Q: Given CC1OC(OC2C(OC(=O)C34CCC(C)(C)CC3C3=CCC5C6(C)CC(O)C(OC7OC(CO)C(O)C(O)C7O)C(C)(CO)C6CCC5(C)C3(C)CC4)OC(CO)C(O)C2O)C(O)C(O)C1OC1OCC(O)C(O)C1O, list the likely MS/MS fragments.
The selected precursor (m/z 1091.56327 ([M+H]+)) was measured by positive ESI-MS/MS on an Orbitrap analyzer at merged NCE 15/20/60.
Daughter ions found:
mass_to_charge = 83.04900 I = 15 / mass_to_charge = 85.02816 I = 22 label = C4H5O2+ / mass_to_charge = 95.08559 I = 17 / mass_to_charge = 105.06991 I = 18 / mass_to_charge = 107.08561 I = 16 / mass_to_charge = 119.08563 I = 21 / mass_to_charge = 129.05406 I = 19 label = C6H9O3+ / mass_to_charge = 133.10136 I = 17 / mass_to_charge = 145.10144 I = 19 / mass_to_charge = 147.06451 I = 17 label = C6H11O4+ / mass_to_charge = 273.09651 I = 20 label = C12H17O7+ / mass_to_charge = 279.10730 I = 17 label = C11H19O8+ / mass_to_charge = 309.11776 I = 31 label = C12H21O9+ / mass_to_charge = 407.33081 I = 16 / mass_to_charge = 423.32550 I = 18 / mass_to_charge = 435.32528 I = 27 / mass_to_charge = 453.33603 I = 58 / mass_to_charge = 471.34638 I = 100 / mass_to_charge = 489.35692 I = 18 / mass_to_charge = 635.41390 I = 18 label = C36H59O9+
